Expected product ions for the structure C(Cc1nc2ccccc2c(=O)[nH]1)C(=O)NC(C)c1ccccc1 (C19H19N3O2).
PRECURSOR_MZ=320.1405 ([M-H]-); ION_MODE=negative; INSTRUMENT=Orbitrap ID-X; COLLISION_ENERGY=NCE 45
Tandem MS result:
m/z	171.0559	173.0714	199.0505	320.1392
Intensity	100	12	43	3
annotation	C10H7N2O-	C10H9N2O-	C11H7N2O2-	C19H18N3O2-
